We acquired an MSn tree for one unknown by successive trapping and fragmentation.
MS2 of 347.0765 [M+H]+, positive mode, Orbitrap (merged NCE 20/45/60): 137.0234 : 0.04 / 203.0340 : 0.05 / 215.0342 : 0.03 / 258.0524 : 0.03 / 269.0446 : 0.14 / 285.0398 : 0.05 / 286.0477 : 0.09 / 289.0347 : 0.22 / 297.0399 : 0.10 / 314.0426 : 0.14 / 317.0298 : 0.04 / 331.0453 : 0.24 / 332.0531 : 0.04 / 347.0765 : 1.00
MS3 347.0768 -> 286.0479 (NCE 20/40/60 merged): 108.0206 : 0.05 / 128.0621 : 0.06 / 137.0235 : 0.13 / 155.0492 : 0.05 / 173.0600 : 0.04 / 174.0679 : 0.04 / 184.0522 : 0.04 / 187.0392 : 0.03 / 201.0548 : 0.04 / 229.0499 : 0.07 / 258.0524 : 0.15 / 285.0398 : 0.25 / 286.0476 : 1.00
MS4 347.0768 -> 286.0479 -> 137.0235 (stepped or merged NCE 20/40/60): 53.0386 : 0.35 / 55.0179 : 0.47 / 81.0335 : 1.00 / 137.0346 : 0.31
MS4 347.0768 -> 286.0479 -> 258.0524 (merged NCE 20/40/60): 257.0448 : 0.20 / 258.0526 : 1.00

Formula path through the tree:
C17H15O8+ -(C2H5O2)-> C15H10O6+ -(CO)-> C14H10O5+
- Which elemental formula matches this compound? C17H14O8
- Can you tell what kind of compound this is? Phenylpropanoids and polyketides > Flavonoids > O-methylated flavonoids
- Structural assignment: COc1c(O)cc2oc(-c3ccc(O)c(O)c3)c(OC)c(=O)c2c1O
- What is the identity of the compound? Axillarin
